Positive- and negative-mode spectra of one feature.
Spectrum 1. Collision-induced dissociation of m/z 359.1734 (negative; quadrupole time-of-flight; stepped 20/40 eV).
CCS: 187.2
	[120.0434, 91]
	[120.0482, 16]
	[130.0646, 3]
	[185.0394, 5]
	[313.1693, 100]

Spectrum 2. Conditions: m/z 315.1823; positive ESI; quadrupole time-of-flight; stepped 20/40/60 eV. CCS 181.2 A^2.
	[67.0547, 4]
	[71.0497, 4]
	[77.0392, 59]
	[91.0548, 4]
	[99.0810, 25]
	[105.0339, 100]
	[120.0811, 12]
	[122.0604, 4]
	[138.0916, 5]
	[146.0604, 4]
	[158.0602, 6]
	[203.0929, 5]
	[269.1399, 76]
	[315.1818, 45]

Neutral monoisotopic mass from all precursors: 314.1752 from 359.1734 as [M+HCOO]-, 314.1750 from 315.1823 as [M+H]+.
What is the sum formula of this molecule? C17H22N4O2
Q: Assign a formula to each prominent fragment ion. from the [M+HCOO]- precursor, 313.1693 C17H21N4O2-; 120.0482 C7H6NO-
Write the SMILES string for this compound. O(CC)C(Cn1cc(CNC(=O)c2ccccc2)nn1)C1CC1
What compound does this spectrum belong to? N-{[1-(2-cyclopropyl-2-ethoxyethyl)-1H-1,2,3-triazol-4-yl]methyl}benzamide
